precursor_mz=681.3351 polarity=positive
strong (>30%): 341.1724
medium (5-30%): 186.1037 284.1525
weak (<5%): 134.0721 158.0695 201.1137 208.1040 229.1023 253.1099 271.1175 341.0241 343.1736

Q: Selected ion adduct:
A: [2M+H]+
Q: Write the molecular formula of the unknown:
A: C17H20N6O2
Q: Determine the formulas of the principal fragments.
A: 341.1724 C17H21N6O2+; 186.1037 C11H12N3+; 158.0695 C9H8N3+
Q: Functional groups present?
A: benzene ring, pyrrolidine, imidazole, pyrimidine
Q: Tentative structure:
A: c1ccc2nc(NC3CCN(c4cc(=O)n(C)c(=O)n4C)C3)[nH]c2c1
Q: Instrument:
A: Bruker timsTOF Pro 2
Q: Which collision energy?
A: 60 eV
Q: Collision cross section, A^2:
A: 239.5
